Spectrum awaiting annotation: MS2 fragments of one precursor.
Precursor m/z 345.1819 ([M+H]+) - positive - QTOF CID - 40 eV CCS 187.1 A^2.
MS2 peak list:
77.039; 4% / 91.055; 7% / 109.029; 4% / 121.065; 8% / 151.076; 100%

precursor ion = C19H25N2O4+
diagnostic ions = 91.055 = benzyl/tropylium, 77.039 = phenyl
formula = C19H24N2O4
rdbe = 9
smiles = COc1cc(CN2CCC(NC(=O)c3coc(C)c3)C2)cc(OC)c1
